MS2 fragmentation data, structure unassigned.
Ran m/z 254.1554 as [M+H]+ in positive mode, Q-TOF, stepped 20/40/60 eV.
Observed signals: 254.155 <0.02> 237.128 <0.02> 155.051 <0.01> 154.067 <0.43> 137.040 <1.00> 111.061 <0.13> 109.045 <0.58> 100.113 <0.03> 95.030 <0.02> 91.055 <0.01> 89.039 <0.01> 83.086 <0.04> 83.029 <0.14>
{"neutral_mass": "253.1478", "precursor_ion": "C14H21FNO2+", "fragments": "154.067 C8H9FNO+; 137.040 C8H6FO+; 109.045 C7H6F+", "diagnostic_ions": "109.045 = fluorobenzyl", "formula": "C14H20FNO2", "rdbe": "5", "groups": "amide, alcohol, benzene ring, aryl fluoride", "name": "4-fluoro-N-(1-hydroxy-2-methylpentan-2-yl)-2-methylbenzamide", "smiles": "CCCC(C)(CO)NC(=O)c1ccc(F)cc1C"}
